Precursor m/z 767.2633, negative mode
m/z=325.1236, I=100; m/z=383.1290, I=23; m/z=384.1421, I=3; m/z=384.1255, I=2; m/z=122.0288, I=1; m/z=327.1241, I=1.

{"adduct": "[2M-H]-", "formula": "C17H24N2O6S", "smiles": "CCS(=O)(=O)N(C)C1CCN(C(=O)c2cccc(OCC(=O)O)c2)CC1", "name": "2-{3-[4-(N-methylethanesulfonamido)piperidine-1-carbonyl]phenoxy}acetic acid", "instrument": "Bruker timsTOF Pro 2", "collision_energy": "60 eV", "ccs": "255.4"}
